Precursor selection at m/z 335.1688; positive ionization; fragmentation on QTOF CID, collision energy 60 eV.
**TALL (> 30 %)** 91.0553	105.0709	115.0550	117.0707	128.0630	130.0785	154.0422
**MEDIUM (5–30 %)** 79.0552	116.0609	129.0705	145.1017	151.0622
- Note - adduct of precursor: [M+H]+
- Provide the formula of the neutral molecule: C17H20F2N4O
- Predicted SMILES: Cc1cccc(C2(NC(=O)Nc3cnn(C)c3C(F)F)CCC2)c1
